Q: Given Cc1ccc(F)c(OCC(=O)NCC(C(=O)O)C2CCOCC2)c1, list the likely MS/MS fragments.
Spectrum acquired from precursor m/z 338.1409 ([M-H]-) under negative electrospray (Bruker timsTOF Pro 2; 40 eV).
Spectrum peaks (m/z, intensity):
strong (>30%): 124.056 [C7H7FN-] 125.042 [C7H6FO-]
medium (5-30%): 106.067 [C7H8N-] 132.045 [C8H6NO-] 134.061 [C8H8NO-] 162.056 [C9H8NO2-] 172.098 [C8H14NO3-] 182.062 [C9H9FNO2-]
CCS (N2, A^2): 178.3
